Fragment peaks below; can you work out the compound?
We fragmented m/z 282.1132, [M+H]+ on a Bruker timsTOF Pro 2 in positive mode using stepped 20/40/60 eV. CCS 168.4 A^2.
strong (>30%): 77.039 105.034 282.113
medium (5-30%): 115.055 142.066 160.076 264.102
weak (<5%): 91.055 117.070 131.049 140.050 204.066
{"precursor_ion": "C17H16NO3+", "fragments": "115.055 C9H7+, 105.034 C7H5O+, 77.039 C6H5+", "diagnostic_ions": "105.034 = benzoyl, 91.055 = benzyl/tropylium, 77.039 = phenyl", "formula": "C17H15NO3", "smiles": "O=C(c1ccccc1)N1CCc2ccc(C(=O)O)cc2C1", "name": "2-benzoyl-1,2,3,4-tetrahydroisoquinoline-7-carboxylic acid"}
